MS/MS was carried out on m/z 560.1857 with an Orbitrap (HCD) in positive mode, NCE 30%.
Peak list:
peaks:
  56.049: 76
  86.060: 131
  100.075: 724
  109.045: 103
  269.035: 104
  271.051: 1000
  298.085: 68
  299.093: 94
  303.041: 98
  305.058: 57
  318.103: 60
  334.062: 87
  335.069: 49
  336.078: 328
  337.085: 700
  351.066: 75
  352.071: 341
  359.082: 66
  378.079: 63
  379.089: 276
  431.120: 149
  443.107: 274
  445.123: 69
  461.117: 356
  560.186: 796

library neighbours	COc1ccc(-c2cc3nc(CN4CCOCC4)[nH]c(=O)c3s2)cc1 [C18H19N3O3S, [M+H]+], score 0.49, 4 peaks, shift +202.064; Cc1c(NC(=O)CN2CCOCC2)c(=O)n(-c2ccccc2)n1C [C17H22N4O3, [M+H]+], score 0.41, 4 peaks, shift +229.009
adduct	[M+H]+
formula	C30H27ClFN5O3
precursor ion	C30H28ClFN5O3+
diagnostic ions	109.045 = fluorobenzyl
name	Epertinib
smiles	c1cc(F)cc(COc2ccc(Nc3ncnc4ccc(C(C#CC)=NOCC5COCCN5)cc34)cc2Cl)c1
